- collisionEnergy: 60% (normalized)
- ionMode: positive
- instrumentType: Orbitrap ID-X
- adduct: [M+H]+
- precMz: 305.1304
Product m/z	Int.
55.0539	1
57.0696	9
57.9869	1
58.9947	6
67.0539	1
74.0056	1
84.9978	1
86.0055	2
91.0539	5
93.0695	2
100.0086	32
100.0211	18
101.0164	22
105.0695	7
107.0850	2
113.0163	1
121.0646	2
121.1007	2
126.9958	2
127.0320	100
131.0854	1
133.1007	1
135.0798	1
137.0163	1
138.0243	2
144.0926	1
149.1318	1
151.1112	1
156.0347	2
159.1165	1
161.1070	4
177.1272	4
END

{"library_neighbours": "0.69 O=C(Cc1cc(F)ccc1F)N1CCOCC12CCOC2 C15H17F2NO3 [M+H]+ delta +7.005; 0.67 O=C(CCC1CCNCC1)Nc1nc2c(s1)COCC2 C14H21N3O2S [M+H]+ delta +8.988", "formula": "C16H20N2O2S", "smiles": "CC(Oc1ccc(C(C)(C)C)cc1)C(=O)Nc1nccs1"}
